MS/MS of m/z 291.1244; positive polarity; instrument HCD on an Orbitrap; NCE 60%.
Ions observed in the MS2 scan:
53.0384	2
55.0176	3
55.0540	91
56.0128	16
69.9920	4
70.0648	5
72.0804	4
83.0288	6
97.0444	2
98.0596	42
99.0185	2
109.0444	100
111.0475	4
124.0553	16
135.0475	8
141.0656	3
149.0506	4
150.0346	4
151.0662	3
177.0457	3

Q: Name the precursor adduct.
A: [M+H]+
Q: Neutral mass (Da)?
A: 290.1179
Q: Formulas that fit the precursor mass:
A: C9H15F5N4O (+1.8 ppm), C14H15FN4O2 (-2.7 ppm), C7H20F2N6S2 (+4.2 ppm), C8H20ClFN4O4 (+4.9 ppm); 15 CHNOPSFCl formulas within 5 ppm
Q: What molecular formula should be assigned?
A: C14H15FN4O2
Q: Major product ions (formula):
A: 151.0662 C8H8FN2+; 149.0506 C8H6FN2+; 109.0444 C7H6F+; 98.0596 C5H8NO+; 72.0804 C4H10N+; 70.0648 C4H8N+; 56.0128 C2H2NO+; 55.0540 C4H7+
Q: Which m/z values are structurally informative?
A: 109.0444 = fluorobenzyl; 70.0648 = pyrrolinium (proline/pyrrolidine immonium)
Q: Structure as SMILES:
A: O=C(Nc1nc(Cc2ccc(F)cc2)no1)N1CCCC1
